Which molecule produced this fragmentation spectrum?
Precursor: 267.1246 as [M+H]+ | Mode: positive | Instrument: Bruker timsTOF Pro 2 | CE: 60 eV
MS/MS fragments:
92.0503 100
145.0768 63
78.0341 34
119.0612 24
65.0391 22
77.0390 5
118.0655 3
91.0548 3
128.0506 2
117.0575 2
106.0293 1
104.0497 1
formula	C15H14N4O
smiles	CC(NC(=O)c1ccccn1)c1nc2ccccc2[nH]1
